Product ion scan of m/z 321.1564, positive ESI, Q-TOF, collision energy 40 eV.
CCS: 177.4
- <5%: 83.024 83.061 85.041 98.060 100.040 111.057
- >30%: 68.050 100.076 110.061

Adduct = [M+H]+
Candidate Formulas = C15H20N4O4 (+2.1 ppm), C13H22F2N4OS (+2.8 ppm), C13H25FN4S2 (-4.2 ppm), C15H20F4N2O (-6.4 ppm); 31 CHNOPSFCl formulas within 10 ppm
Formula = C15H20N4O4
Precursor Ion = C15H21N4O4+
Rdbe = 8
Groups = amide, methoxy, pyrrolidine
Name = 2-(3,5-dimethyl-1,2-oxazol-4-yl)-1-[4-methoxy-2-(3-methyl-1,2,4-oxadiazol-5-yl)pyrrolidin-1-yl]ethan-1-one
Smiles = COC1CC(c2nc(C)no2)N(C(=O)Cc2c(C)noc2C)C1
